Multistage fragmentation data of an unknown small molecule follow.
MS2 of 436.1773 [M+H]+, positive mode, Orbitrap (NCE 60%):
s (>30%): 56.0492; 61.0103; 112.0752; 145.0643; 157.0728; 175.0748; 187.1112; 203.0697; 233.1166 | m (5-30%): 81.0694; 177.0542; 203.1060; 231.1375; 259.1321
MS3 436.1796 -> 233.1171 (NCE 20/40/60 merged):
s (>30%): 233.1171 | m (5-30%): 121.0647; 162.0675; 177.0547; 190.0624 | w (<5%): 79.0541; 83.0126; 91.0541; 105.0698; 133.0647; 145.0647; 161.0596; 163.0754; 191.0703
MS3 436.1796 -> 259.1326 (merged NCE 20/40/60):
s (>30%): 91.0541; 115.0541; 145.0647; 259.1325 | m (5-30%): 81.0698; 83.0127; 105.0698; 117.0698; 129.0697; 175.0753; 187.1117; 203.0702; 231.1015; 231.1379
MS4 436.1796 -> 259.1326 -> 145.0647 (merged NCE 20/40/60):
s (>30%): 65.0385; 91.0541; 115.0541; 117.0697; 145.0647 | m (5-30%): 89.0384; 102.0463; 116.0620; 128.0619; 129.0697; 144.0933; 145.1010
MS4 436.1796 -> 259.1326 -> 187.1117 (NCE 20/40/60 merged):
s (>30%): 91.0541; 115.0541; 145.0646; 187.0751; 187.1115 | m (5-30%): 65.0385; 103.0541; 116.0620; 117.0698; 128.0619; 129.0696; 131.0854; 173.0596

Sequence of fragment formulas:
C22H30NO6S+ -(C8H13NO3S)-> C14H17O3+
C22H30NO6S+ -(C6H11NO3S)-> C16H19O3+ -(C6H10O2)-> C10H9O+
C22H30NO6S+ -(C6H11NO3S)-> C16H19O3+ -(C3H4O2)-> C13H15O+
1. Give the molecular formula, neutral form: C22H29NO6S
2. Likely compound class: Organic acids and derivatives > Carboxylic acids and derivatives
3. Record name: EiM07-16990
4. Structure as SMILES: CCCCc1cc(=O)oc2c(C)c(OC(C)C(=O)NC(CCSC)C(=O)O)ccc12
